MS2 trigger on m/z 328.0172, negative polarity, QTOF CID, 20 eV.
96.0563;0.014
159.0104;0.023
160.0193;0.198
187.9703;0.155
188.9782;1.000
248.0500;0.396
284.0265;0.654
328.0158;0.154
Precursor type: [M-H]-. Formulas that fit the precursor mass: C12H12ClN3O4S (+2.3 ppm), C15H8ClF4NO (+4.3 ppm), C14H8F4NO2P (+4.9 ppm), C14H10ClF2NO4 (-6.6 ppm); 96 CHNOPSFCl formulas within 10 ppm. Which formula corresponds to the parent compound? C12H12ClN3O4S. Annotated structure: Cc1c(Cl)cc(S(=O)(=O)Nc2ccn(C)n2)cc1C(=O)O. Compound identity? 3-chloro-2-methyl-5-[(1-methyl-1H-pyrazol-3-yl)sulfamoyl]benzoic acid.
